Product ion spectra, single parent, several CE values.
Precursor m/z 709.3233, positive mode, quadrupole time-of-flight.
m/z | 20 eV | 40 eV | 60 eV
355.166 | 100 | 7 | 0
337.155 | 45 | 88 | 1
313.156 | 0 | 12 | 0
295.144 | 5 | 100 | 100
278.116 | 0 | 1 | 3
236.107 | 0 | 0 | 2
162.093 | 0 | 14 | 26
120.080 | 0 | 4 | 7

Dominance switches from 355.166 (C20H23N2O4+) to 295.144 (C18H19N2O2+) across the collision energy range.
{"adduct": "[2M+H]+", "fragments": "355.166 C20H23N2O4+, 337.155 C20H21N2O3+, 313.156 C18H21N2O3+, 295.144 C18H19N2O2+, 162.093 C10H12NO+", "formula": "C20H22N2O4", "smiles": "CC(=O)Nc1cccc(C(C)NC(=O)CCc2ccc(C(=O)O)cc2)c1"}
